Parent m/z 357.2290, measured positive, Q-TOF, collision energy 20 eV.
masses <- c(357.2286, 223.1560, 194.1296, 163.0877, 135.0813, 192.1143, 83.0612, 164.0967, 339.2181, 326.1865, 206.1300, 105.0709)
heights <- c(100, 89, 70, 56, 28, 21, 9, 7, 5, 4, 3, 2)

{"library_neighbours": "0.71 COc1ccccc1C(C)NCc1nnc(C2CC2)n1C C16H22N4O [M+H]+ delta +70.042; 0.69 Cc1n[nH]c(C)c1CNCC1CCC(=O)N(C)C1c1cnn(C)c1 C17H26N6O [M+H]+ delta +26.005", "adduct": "[M+H]+", "neutral_mass": "356.2212", "formula": "C20H28N4O2", "fragments": "339.2181 C20H27N4O+, 223.1560 C11H19N4O+, 194.1296 C10H16N3O+, 192.1143 C10H14N3O+, 164.0967 C9H12N2O+, 163.0877 C9H11N2O+, 135.0813 C9H11O+, 83.0612 C4H7N2+", "rdbe": "9", "smiles": "CC(NCC1CCC(=O)N(C)C1c1nccn1C)c1cccc(CO)c1"}
